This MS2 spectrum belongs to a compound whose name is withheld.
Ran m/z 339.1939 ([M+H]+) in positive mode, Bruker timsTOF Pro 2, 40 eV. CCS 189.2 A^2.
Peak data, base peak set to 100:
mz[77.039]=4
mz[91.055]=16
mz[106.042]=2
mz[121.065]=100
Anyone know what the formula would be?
C18H22N6O
In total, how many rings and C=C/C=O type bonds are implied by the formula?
11
Functional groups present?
methoxy, tertiary amine, benzene ring, piperazine
Elucidated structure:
COc1cccc(CN2CCN(c3ccc4nncn4n3)C(C)C2)c1
